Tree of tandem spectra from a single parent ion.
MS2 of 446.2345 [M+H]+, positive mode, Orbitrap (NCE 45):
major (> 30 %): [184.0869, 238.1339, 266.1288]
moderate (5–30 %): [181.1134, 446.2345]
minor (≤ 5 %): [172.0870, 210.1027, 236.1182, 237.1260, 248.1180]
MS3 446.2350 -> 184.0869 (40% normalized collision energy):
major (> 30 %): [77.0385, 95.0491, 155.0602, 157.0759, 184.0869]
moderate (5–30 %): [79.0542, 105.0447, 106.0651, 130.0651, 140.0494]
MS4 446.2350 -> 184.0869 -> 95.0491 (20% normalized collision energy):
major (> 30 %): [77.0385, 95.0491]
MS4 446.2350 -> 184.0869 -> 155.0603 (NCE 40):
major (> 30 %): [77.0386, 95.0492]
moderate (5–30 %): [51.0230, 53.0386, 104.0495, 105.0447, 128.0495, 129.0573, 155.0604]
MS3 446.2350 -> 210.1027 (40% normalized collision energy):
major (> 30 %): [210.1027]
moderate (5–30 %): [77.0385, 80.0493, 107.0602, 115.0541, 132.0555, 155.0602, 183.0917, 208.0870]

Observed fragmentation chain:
C26H29FN5O+ -(C15H19FN2O)-> C11H10N3+ -(CH3N)-> C10H7N2+
C26H29FN5O+ -(C13H17FN2O)-> C13H12N3+
Formula: C26H28FN5O
Compound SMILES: O=C(C1CCN(c2ccc(-c3ccccc3)nn2)CC1)N1CCN(c2ccccc2F)CC1
